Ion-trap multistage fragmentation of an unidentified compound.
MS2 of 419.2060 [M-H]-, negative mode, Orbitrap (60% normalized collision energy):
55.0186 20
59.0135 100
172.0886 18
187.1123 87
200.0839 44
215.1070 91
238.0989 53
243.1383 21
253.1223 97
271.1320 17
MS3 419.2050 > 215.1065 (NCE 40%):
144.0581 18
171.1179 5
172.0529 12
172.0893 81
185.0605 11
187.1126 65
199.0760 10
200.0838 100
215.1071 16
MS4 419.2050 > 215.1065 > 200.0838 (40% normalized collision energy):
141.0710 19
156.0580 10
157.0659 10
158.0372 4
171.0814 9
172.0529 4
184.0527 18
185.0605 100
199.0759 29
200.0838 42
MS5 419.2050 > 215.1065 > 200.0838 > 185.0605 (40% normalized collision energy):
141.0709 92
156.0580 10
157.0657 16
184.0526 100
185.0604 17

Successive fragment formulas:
C23H31O7- -(C9H16O5)-> C14H15O2- -(CH3)-> C13H12O2- -(CH3)-> C12H9O2-
Formula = C23H32O7
Smiles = COC(=O)C1(C)CCC(O)C2(C)c3c(O)cc(C(C)C)cc3C(O)C(OC(C)=O)C12
